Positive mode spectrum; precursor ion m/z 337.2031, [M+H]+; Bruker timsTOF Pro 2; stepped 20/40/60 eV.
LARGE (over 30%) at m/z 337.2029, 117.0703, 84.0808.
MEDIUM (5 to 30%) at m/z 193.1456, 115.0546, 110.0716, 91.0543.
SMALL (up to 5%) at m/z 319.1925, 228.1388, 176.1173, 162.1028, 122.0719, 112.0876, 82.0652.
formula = C20H24N4O
groups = amide; benzene ring; piperidine
smiles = C1(N(C)c2cccnn2)CCN(C(=O)C2CCc3ccccc32)CC1
name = N-[1-(2,3-dihydro-1H-indene-1-carbonyl)piperidin-4-yl]-N-methylpyridazin-3-amine
